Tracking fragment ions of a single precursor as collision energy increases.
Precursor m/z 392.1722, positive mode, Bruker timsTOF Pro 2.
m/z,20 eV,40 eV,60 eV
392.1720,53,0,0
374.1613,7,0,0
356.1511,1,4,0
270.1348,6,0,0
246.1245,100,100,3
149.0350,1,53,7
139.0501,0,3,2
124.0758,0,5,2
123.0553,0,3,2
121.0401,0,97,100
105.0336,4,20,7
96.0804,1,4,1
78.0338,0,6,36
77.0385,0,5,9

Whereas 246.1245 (C13H16N3O2+) is the most intense fragment under gentle conditions, 121.0401 (C6H5N2O+) prevails under harsh ones.
Ion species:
[M+H]+
Top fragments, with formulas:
246.1245 C13H16N3O2+, 149.0350 C7H5N2O2+, 121.0401 C6H5N2O+, 105.0336 C7H5O+, 78.0338 C5H4N+
Formula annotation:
C21H21N5O3
Write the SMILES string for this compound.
NC(=O)c1ccc(C(=O)N2CCCCCC2c2noc(-c3ccccc3)n2)nc1
Substance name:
6-[2-(5-phenyl-1,2,4-oxadiazol-3-yl)azepane-1-carbonyl]pyridine-3-carboxamide
